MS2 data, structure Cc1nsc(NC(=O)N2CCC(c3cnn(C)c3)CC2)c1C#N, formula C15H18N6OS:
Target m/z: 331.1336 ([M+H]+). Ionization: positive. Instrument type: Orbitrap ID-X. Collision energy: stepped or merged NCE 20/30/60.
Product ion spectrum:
Dominant (30-100%):
95.060; 164.082; 166.134; 192.113; 331.134
Intermediate (5-30%):
107.060; 149.107; 166.007
